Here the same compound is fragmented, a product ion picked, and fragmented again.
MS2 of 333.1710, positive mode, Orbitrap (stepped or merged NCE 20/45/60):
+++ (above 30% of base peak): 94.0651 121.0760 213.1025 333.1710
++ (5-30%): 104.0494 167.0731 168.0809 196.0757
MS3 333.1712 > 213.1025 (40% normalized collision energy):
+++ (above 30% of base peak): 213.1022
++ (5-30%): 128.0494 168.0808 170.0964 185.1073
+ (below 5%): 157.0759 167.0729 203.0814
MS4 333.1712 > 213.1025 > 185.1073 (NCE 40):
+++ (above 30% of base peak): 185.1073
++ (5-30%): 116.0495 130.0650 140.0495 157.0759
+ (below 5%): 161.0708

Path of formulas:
C20H21N4O+ -(C7H8N2)-> C13H13N2O+ -(CO)-> C12H13N2+
{"adduct": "[M+H]+", "formula": "C20H20N4O", "smiles": "O=C(NC1CCc2nc[nH]c2C1)c1cc(C2CC2)nc2ccccc12"}
